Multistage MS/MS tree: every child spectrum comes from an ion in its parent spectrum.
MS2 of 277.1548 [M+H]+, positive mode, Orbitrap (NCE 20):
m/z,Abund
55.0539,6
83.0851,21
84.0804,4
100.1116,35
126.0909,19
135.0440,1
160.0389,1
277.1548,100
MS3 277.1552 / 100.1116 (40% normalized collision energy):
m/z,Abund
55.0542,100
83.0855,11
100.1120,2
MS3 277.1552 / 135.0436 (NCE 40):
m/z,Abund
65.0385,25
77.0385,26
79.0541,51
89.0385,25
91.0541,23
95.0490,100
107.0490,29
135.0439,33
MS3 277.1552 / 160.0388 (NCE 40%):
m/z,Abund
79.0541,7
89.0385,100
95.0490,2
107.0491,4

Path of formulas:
C15H21N2O3+, minus C9H7NO3 gives C6H14N+
C15H21N2O3+, minus C7H14N2O gives C8H7O2+
C15H21N2O3+, minus C6H15NO gives C9H6NO2+
{"formula": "C15H20N2O3", "smiles": "CC1(C)CCCN1C(=O)NCc1cccc(C(=O)O)c1"}
